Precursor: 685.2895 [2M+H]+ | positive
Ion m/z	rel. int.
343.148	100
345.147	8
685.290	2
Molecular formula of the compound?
C19H22N2O2S
What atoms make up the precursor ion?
C38H45N4O4S2+
MS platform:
Bruker timsTOF Pro 2
Which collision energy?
20 eV
Collision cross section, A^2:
259.4
